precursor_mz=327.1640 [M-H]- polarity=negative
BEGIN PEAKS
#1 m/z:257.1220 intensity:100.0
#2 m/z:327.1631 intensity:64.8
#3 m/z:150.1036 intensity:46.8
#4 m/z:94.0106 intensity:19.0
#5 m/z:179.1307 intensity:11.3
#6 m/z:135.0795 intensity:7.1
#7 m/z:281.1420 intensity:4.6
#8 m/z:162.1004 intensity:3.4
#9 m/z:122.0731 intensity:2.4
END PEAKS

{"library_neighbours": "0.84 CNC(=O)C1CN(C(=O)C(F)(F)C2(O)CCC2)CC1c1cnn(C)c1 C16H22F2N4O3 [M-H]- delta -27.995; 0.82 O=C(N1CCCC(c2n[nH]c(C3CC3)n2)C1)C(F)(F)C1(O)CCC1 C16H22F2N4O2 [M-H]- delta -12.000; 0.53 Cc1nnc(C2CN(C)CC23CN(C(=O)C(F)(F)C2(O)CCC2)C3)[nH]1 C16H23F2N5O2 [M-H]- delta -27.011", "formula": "C15H22F2N4O2", "precursor_ion": "C15H21F2N4O2-", "rdbe": "6", "smiles": "CCc1nc(C2CCN(C(=O)C(F)(F)C3(O)CCC3)CC2)n[nH]1", "instrument": "Bruker timsTOF Pro 2", "collision_energy": "stepped 20/40/60 eV", "ccs": "195.8"}
